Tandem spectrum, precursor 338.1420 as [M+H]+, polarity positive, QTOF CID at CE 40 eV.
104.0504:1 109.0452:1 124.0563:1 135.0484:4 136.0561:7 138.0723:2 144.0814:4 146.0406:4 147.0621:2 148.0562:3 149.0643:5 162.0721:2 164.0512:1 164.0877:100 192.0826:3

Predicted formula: C18H16FN5O. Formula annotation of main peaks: 164.0877 C10H11FN+; 149.0643 C9H8FN+; 136.0561 C8H7FN+. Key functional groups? amide; benzene ring; aryl fluoride. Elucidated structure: c1cccc(-c2nnn(C(C)C(=O)N3CCc4ccc(F)cc43)n2)c1. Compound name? 1-(6-fluoro-2,3-dihydro-1H-indol-1-yl)-2-(5-phenyl-2H-1,2,3,4-tetrazol-2-yl)propan-1-one.
